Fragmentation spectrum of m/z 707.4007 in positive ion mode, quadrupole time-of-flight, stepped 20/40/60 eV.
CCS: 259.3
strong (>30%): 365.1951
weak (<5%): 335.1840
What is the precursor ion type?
[2M+Na]+
What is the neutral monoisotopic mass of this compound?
342.2056
Chemical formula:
C19H26N4O2
What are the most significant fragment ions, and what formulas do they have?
365.1951 C19H26N4NaO2+
Tentative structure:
CCN(C(=O)c1c(C)ccn1C)C1CN(C(=O)c2c(C)ccn2C)C1
